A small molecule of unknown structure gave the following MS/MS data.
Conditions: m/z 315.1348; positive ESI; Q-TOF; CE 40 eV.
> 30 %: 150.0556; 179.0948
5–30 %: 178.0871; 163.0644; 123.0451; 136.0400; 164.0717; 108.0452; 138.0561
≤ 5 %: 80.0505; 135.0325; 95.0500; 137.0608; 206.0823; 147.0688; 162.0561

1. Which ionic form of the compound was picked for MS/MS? [M+H]+
2. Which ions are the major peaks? 179.0948 C10H13NO2+, 178.0871 C10H12NO2+, 163.0644 C9H9NO2+, 150.0556 C8H8NO2+, 123.0451 C7H7O2+
3. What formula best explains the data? C17H18N2O4
4. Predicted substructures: amide, methoxy, benzene ring
5. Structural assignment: COc1ccc2c(c1)N(C(=O)c1cc(C3CC3)no1)CC(C)O2
